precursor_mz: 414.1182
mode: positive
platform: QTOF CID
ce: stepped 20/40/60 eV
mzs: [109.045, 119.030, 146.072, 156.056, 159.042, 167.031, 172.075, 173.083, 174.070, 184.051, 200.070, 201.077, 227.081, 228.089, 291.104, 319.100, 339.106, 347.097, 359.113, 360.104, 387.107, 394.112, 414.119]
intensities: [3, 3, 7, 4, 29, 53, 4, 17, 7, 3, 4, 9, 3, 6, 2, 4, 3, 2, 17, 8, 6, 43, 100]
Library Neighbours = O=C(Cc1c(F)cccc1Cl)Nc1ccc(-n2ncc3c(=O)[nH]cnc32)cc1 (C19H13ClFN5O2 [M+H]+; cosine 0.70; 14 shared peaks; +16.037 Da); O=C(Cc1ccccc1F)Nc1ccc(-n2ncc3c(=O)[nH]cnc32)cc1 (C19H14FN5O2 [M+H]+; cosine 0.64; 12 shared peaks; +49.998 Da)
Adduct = [M+H]+
Candidate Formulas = C17H23F4NO2S2 (+0.7 ppm), C20H14F3N5O2 (+2.3 ppm), C18H25ClN3O2PS (+3.8 ppm), C10H26F2N5O4PS2 (-5.5 ppm); 190 CHNOPSFCl formulas within 10 ppm
Formula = C20H14F3N5O2
Fragments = 394.112 C20H14F2N5O2+, 159.042 C8H6F3+
Groups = amide; benzene ring; pyrazole; pyrimidine; trifluoromethyl
Name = N-(4-{4-oxo-1H,4H,5H-pyrazolo[3,4-d]pyrimidin-1-yl}phenyl)-2-[3-(trifluoromethyl)phenyl]acetamide
Smiles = O=C(Cc1cccc(C(F)(F)F)c1)Nc1ccc(-n2ncc3c(=O)[nH]cnc32)cc1
